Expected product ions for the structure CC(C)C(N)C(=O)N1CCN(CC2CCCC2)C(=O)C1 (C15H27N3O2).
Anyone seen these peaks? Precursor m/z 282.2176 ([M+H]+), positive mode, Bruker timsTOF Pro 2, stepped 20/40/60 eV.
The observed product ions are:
dominant (>30%): m/z 183.1500, 72.0809
intermediate (5-30%): m/z 282.2174, 183.1138, 155.1544, 101.0710
minor (<5%): m/z 112.1125, 72.0443
